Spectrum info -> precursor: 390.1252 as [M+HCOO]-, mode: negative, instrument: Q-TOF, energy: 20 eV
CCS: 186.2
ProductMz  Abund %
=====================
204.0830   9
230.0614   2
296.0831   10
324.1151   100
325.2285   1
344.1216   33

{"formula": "C18H17F2N3O2", "fragments": "344.1216 C18H16F2N3O2-, 324.1151 C18H15FN3O2-, 204.0830 C12H11FNO-", "neutral_losses": "CH2O2 (formic acid from the adduct) to 344.1216", "smiles": "c1ncccc1NC(=O)CNC(=O)C1(c2ccc(F)cc2F)CCC1"}
